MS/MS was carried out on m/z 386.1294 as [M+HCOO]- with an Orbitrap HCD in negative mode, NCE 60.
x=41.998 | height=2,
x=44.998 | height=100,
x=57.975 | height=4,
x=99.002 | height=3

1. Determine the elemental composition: C17H19N5OS
2. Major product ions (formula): 99.002 C3H3N2S-
3. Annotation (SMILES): Cc1nnc(N2CC(NC(=O)Cc3cn(C)c4ccccc34)C2)s1
